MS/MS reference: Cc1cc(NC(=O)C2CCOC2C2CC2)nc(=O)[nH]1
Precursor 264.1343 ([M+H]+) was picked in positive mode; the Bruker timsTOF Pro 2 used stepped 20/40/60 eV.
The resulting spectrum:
high (30-100%):
152.046 [C6H6N3O2+]
mid (5-30%):
108.056 [C5H6N3+] 109.040 [C5H5N2O+] 126.066 [C5H8N3O+] 264.133 [C13H18N3O3+]
low (0-5%):
67.030 [C3H3N2+] 77.039 [C6H5+] 97.065 [C6H9O+]
Collision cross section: 163.9
